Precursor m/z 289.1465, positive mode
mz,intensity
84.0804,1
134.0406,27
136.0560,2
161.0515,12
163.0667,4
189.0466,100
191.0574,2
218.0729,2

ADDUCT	[M+H]+
FORMULA	C15H17FN4O
SMILES	NCC1CCN(C(=O)c2cncn2-c2ccc(F)cc2)C1
INSTRUMENT	Bruker timsTOF Pro 2
COLLISION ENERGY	40 eV
CCS	166.8
